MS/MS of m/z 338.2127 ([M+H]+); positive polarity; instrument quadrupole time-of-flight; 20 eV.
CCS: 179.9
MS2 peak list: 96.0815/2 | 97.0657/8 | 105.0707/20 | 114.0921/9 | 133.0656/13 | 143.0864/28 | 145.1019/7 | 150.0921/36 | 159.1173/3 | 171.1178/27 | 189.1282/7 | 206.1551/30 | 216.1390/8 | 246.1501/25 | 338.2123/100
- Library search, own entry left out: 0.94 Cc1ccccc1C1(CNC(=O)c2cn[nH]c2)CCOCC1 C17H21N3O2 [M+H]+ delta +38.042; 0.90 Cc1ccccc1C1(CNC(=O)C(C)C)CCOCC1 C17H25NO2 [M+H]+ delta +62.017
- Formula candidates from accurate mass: C15H27N7S (+1.7 ppm), C22H27NO2 (+3.7 ppm), C17H25F2N5 (-7.1 ppm), C17H27F4NO (+7.6 ppm), C15H32FN3S2 (+9.7 ppm); 21 CHNOPSFCl formulas within 10 ppm
- Molecular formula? C22H27NO2
- Fragmentation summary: 246.1501 C15H20NO2+, 206.1551 C13H20NO+, 171.1178 C13H15+, 150.0921 C9H12NO+, 143.0864 C11H11+
- Detected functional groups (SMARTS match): amide; benzene ring
- Write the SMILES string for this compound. Cc1ccccc1C1(CNC(=O)CCc2ccccc2)CCOCC1
